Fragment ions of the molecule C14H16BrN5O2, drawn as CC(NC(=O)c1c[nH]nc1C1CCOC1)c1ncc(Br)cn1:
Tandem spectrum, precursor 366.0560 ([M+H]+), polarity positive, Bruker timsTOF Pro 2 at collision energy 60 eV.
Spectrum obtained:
High, above 30% of base peak at m/z 184.971 [C6H6BrN2+],119.061 [C7H7N2+],109.040 [C5H5N2O+],92.050 [C6H6N+].
Mid, 5-30% at m/z 147.056 [C8H7N2O+],137.072 [C7H9N2O+],109.076 [C6H9N2+],105.045 [C6H5N2+],81.045 [C4H5N2+],80.050,65.038.
